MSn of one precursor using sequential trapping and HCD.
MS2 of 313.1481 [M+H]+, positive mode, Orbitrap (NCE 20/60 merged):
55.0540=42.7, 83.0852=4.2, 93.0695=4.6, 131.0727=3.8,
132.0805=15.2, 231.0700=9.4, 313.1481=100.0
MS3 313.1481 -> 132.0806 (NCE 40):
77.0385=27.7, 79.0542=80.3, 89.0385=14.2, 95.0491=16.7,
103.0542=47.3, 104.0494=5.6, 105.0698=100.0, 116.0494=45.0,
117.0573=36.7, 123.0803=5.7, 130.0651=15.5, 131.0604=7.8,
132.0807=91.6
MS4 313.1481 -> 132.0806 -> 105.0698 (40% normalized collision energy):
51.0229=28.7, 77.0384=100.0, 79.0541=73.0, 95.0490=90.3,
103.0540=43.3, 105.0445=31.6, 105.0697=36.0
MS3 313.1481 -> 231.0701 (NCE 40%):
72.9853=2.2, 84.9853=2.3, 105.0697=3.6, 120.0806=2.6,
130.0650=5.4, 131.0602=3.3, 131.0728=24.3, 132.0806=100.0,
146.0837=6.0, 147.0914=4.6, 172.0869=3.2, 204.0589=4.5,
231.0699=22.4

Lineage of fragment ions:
C17H21N4S+ -(C6H10)-> C11H11N4S+
formula	C17H20N4S
smiles	Cc1cc(C)cc(-c2nnc3sc(C4CCCCC4)nn23)c1
